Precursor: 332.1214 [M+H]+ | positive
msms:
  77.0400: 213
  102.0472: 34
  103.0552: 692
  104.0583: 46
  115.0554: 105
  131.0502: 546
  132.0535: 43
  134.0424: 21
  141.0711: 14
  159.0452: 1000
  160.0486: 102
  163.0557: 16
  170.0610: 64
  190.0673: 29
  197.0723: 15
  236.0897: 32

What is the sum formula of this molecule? C17H15F2N3O2
Precursor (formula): C17H16F2N3O2+
Fragment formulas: 236.0897 C13H12F2NO+, 159.0452 C10H7O2+
Loss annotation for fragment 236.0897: C4H4N2O
What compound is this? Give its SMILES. c1ccnn1Cc1c(C(=O)N2CC(F)C(F)C2)oc2ccccc12
Which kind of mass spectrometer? Bruker timsTOF Pro 2
Collision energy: 60 eV
Collision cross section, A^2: 173.9
